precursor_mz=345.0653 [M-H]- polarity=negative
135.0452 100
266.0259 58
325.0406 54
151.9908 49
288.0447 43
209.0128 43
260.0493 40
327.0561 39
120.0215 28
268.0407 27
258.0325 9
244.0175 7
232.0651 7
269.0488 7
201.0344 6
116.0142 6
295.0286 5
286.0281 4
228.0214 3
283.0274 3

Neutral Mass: 346.0720
Formula: C17H15ClN2O4
Precursor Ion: C17H14ClN2O4-
Fragments: 288.0447 C15H11ClNO3-, 260.0493 C14H11ClNO2-, 209.0128 C9H6ClN2O2-, 151.9908 C7H3ClNO-, 135.0452 C8H7O2-
Groups: ester, amide, methoxy, benzene ring, aryl chloride
Smiles: CNC(=O)c1cc(Cl)ccc1NC(=O)c1ccc(C(=O)OC)cc1
Name: methyl 4-{[4-chloro-2-(methylcarbamoyl)phenyl]carbamoyl}benzoate
Instrument: Bruker timsTOF Pro 2
Collision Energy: 40 eV
Ccs: 181.7
